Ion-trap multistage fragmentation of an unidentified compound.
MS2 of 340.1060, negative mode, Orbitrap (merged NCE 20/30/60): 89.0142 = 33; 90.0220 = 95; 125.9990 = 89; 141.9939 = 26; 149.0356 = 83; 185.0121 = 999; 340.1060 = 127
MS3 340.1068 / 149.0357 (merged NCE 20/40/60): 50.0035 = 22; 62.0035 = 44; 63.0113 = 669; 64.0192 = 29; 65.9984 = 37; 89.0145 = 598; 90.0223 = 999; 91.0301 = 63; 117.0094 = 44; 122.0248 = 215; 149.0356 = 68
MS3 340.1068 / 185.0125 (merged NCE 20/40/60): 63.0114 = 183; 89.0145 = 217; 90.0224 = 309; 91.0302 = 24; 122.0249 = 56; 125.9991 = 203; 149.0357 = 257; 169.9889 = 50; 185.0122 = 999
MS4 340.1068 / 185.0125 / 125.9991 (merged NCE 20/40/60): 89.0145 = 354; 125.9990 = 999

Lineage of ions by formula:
C15H19ClN3O4-, minus C8H14ClNO2 gives C7H5N2O2-
C15H19ClN3O4-, minus C8H13NO2 gives C7H6ClN2O2-, minus C2H3O2 gives C5H3ClN2-
1. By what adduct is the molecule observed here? [M-H]-
2. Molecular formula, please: C15H20ClN3O4
3. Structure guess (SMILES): c1(NC(=O)NCC2CCCC(C)O2)cnc(C(=O)OC)c(Cl)c1
